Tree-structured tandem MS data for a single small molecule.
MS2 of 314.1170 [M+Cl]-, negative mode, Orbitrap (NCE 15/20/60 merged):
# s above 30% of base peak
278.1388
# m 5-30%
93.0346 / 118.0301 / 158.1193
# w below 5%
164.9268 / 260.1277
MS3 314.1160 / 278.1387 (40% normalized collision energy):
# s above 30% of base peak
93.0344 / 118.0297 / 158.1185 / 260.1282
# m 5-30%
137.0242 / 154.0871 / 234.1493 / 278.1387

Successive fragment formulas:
C15H21ClNO4-, minus ClH gives C15H20NO4-
FORMULA	C15H21NO4
SMILES	O=C(O)CCCCCCCNC(=O)c1ccccc1O
NAME	Salcaprozic acid
